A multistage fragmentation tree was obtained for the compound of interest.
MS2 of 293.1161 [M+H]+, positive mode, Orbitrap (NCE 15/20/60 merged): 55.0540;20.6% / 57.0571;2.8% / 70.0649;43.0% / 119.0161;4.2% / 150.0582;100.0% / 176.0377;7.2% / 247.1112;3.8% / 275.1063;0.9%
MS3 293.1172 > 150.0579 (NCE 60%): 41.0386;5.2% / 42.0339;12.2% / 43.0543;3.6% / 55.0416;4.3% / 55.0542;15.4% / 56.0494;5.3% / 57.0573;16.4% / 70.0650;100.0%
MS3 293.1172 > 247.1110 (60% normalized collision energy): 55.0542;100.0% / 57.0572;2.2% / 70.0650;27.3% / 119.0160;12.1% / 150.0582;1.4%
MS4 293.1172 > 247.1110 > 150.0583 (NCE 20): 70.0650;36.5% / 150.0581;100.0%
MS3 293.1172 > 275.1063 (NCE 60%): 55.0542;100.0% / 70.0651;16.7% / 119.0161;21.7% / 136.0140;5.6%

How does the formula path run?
C11H21N2O5S+ -(C6H9NO3)-> C5H12NO2S+
C11H21N2O5S+ -(CH2O2)-> C10H19N2O3S+ -(C5H7NO)-> C5H12NO2S+
C11H21N2O5S+ -(H2O)-> C11H19N2O4S+
Formula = C11H20N2O5S
Smiles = CC(C)C(NC(=O)N(C)C1CCS(=O)(=O)C1)C(=O)O
